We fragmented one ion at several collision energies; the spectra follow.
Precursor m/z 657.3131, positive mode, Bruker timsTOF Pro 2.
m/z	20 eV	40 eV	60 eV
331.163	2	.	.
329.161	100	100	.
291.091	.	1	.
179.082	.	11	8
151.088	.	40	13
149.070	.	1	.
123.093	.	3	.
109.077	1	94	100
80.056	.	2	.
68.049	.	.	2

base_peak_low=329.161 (C17H21N4O3+); base_peak_high=109.077 (C6H9N2+)
{"adduct": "[2M+H]+", "fragments": "329.161 C17H21N4O3+, 179.082 C9H11N2O2+, 109.077 C6H9N2+", "formula": "C17H20N4O3", "smiles": "COc1cc(-c2noc(CCc3c(C)n[nH]c3C)n2)ccc1OC"}
